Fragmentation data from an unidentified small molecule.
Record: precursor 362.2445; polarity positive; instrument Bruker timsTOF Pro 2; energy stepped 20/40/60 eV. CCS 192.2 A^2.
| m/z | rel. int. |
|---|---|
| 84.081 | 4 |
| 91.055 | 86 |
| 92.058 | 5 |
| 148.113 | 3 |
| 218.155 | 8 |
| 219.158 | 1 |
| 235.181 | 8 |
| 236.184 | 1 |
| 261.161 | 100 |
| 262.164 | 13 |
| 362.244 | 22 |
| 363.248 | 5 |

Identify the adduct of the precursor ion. [M+H]+. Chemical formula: C20H31N3O3. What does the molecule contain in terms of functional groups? alcohol; tertiary amine; urea; benzene ring; morpholine. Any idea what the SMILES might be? CCC(NC(=O)NCC1(O)CCC1)C1CN(Cc2ccccc2)CCO1. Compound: 1-[1-(4-benzylmorpholin-2-yl)propyl]-3-[(1-hydroxycyclobutyl)methyl]urea.
